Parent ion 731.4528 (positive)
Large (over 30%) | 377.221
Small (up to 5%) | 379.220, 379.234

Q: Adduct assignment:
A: [2M+Na]+
Q: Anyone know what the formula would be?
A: C22H30N2O2
Q: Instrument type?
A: Bruker timsTOF Pro 2
Q: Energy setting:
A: 60 eV
Q: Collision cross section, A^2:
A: 278.1
